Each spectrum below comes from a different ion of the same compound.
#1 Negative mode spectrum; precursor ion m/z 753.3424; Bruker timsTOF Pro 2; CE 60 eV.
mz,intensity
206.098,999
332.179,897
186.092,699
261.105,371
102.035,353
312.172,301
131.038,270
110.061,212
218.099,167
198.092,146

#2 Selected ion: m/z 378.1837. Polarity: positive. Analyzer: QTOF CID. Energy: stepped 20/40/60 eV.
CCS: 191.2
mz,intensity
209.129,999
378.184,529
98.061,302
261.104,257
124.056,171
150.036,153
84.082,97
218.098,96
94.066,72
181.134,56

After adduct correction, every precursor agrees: 377.1748 from 753.3424 as [2M-H]-, 377.1764 from 378.1837 as [M+H]+.
{"formula": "C19H24FN3O4", "fragments": "from the [M+H]+ precursor, 261.104 C14H14FN2O2+, 150.036 C8H5FNO+, 124.056 C7H7FN+, 98.061 C5H8NO+, 84.082 C5H10N+", "smiles": "O=C(NC(C(=O)O)c1ccccc1F)C1CCCN(C(=O)N2CCCC2)C1"}
